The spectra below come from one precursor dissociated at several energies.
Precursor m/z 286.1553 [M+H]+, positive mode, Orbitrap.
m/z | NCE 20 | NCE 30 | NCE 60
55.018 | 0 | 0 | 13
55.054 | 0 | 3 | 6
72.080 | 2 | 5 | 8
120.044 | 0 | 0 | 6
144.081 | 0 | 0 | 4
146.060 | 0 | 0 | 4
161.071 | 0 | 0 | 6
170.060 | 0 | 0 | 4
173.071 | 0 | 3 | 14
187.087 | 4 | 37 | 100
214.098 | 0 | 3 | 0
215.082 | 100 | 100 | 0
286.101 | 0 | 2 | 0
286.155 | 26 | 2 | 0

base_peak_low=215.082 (C12H11N2O2+); base_peak_high=187.087 (C11H11N2O+)
Fragments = 215.082 C12H11N2O2+; 187.087 C11H11N2O+; 173.071 C10H9N2O+; 55.018 C3H3O+
Formula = C16H19N3O2
Smiles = CC1CC1NC(=O)CCCc1nc2ccccc2c(=O)[nH]1
